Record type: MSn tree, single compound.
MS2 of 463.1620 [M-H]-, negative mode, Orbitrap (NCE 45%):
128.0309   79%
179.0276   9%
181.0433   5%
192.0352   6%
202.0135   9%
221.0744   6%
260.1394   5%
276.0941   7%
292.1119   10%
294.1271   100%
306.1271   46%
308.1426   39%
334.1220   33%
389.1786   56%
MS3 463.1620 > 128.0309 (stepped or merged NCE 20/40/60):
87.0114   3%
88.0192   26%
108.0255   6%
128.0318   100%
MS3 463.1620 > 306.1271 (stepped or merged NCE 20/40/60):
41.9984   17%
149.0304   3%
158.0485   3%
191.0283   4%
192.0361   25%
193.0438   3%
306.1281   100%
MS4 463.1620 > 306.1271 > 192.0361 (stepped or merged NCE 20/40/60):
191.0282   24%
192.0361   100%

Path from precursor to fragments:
C22H25F2N4O3S- -(C16H21N3O3S)-> C6H4F2N-
C22H25F2N4O3S- -(C7H5F2NO)-> C15H20N3O2S- -(C6H12NO)-> C9H8N2OS-
Formula: C22H26F2N4O3S
Smiles: O=C(CSc1nc(=O)n(CCN2CCOCC2)c2c1CCCC2)Nc1ccc(F)c(F)c1
